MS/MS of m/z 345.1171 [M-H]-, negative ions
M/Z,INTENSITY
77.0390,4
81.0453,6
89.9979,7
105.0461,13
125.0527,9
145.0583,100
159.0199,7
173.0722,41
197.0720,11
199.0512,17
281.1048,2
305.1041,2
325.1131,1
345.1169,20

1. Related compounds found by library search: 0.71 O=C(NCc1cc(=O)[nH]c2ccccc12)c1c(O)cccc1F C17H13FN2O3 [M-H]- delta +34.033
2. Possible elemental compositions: C17H16F2N4O2 (+0.7 ppm), C10H22N2O11 (+5.8 ppm), C15H18N6O2S (+9.2 ppm), C14H26ClF2O3P (-9.4 ppm), C16H18N4O5 (-9.7 ppm); 82 CHNOPSFCl formulas within 10 ppm
3. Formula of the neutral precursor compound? C17H16F2N4O2
4. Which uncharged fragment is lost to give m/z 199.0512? C6H8F2N2
5. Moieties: amide; benzene ring; pyrazole
6. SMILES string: Cc1nn(CC(F)F)cc1C(=O)Nc1ccc2nc(C3CC3)oc2c1
7. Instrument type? Bruker timsTOF Pro 2
8. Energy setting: 40 eV
9. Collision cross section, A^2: 189.7
